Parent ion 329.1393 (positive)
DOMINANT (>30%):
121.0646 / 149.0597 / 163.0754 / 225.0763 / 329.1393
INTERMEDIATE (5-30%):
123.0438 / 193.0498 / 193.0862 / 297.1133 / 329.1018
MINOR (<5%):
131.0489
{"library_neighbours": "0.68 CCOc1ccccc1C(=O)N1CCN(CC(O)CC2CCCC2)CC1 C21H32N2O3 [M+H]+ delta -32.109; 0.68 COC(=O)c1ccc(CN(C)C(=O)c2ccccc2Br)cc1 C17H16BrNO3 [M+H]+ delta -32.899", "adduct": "[M+H-H2O]+", "neutral_mass": "346.1416", "formula": "C19H22O6", "fragments": "163.0754 C10H11O2+, 149.0597 C9H9O2+, 121.0646 C8H9O+", "class": "Diarylheptanoids / Linear diarylheptanoids", "smiles": "O=C(CCc1ccc(O)c(O)c1)CCC(O)Cc1ccc(O)c(O)c1", "instrument": "Orbitrap ID-X", "collision_energy": "20% (normalized)"}
